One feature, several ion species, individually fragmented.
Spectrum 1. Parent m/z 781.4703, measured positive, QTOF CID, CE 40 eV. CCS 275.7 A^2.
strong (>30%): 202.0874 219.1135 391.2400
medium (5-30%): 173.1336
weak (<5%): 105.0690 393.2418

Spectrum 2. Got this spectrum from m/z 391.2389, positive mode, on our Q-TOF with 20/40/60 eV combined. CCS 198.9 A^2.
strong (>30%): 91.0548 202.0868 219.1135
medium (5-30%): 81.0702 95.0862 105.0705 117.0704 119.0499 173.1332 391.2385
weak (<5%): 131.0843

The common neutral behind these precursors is 390.2315 from 781.4703 as [2M+H]+; 390.2316 from 391.2389 as [M+H]+.
Question: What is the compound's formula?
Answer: C25H30N2O2
Question: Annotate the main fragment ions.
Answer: from the [2M+H]+ precursor, 391.2400 C25H31N2O2+, 219.1135 C12H15N2O2+, 202.0874 C12H12NO2+, 173.1336 C13H17+
Question: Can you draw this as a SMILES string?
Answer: O=C(NC(c1ccccc1)C1CCCCC1)c1cccc(CN2CCCC2=O)c1
Question: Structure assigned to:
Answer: N-[cyclohexyl(phenyl)methyl]-3-[(2-oxopyrrolidin-1-yl)methyl]benzamide
